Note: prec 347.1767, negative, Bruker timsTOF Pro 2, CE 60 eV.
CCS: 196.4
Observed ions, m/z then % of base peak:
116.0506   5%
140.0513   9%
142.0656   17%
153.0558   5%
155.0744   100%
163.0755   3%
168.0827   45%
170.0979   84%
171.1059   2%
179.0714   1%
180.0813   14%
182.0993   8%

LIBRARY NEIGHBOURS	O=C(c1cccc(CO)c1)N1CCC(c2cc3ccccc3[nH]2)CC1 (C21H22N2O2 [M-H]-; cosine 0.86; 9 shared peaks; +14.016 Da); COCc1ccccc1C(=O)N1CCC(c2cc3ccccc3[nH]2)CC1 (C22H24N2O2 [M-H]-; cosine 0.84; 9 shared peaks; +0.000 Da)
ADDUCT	[M-H]-
FORMULA	C22H24N2O2
SMILES	COCc1cccc(C(=O)N2CCC(c3cc4ccccc4[nH]3)CC2)c1
